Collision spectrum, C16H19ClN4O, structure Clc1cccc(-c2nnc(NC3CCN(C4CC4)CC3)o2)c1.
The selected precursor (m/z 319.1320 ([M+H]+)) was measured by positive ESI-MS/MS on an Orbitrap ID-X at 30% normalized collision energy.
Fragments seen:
{"Mz": [55.0543, 70.0651, 72.0808, 82.0651, 95.0856, 96.0809, 122.0965, 124.1122, 165.0218, 167.1181, 180.9846, 205.0531, 248.0591, 262.0747, 319.1327], "h": [2, 12, 16, 3, 4, 4, 4, 100, 3, 40, 4, 3, 43, 7, 16], "assignment": ["C4H7+", "C4H8N+", "C4H10N+", "C5H8N+", "C7H11+", "C6H10N+", "C8H12N+", "C8H14N+", "", "", "", "", "C12H11ClN3O+", "C13H13ClN3O+", "C16H20ClN4O+"]}
